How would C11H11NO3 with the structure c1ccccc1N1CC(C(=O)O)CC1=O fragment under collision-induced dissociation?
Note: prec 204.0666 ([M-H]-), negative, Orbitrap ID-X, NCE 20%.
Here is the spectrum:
67.019 / 0.04
92.051 / 0.03
99.009 / 0.75
160.076 / 1.00
174.056 / 0.11
204.066 / 0.59
